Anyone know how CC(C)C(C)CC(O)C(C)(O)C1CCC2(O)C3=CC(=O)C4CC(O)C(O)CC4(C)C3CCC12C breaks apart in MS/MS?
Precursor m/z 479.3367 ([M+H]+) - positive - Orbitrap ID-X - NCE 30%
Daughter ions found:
85.1010 22 = C6H13+ / 95.0854 100 = C7H11+ / 113.0960 54 = C7H13O+ / 123.1167 53 = C9H15+ / 173.0964 25 = C12H13O+ / 187.1120 25 = C13H15O+ / 195.1745 22 = C13H23O+ / 249.1490 33 = C15H21O3+ / 283.1700 29 = C19H23O2+ / 295.2065 28 = C21H27O+ / 313.2172 22 = C21H29O2+ / 443.3166 21 = C28H43O4+
